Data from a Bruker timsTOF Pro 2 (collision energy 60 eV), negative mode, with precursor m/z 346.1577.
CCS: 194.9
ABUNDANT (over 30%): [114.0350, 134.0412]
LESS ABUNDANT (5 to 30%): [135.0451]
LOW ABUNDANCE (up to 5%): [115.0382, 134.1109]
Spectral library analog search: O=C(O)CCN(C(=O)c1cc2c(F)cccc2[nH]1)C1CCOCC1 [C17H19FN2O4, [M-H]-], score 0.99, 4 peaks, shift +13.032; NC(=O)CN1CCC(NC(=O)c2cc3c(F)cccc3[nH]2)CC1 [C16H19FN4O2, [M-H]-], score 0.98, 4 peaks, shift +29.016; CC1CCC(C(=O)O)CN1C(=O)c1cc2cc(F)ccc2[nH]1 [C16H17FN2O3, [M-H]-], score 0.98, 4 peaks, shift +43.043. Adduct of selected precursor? [M-H]-. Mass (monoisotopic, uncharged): 347.1645. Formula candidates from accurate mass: C20H26ClNO2 (-0.7 ppm), C18H22FN3O3 (+1.3 ppm), C9H26ClN7O5 (-9.8 ppm); 51 CHNOPSFCl formulas within 10 ppm. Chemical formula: C18H22FN3O3. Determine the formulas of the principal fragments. 134.0412 C8H5FN-; 114.0350 C8H4N-. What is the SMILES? CC(C)OC(=O)N1CCC(NC(=O)c2cc3c(F)cccc3[nH]2)CC1.
